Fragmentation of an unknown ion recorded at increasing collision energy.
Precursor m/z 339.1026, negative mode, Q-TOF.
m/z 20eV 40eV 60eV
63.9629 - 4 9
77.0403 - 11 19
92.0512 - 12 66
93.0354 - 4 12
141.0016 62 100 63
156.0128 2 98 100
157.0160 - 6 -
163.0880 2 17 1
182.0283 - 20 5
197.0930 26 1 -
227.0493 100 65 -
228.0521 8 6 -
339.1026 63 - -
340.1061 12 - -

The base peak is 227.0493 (C9H11N2O3S-) when the collision energy is low and 156.0128 (C6H6NO2S-) when it is high.
ADDUCT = [M-H]-
FRAGMENTS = 227.0493 C9H11N2O3S-, 197.0930 C9H13N2O3-, 182.0283 C8H8NO2S-, 163.0880 C9H11N2O-, 156.0128 C6H6NO2S-, 141.0016 C6H5O2S-, 93.0354 C6H5O-, 92.0512 C6H6N-
FORMULA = C15H20N2O5S
SMILES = CC(NS(=O)(=O)c1ccccc1)C(=O)NC(CC(=O)O)C1CC1
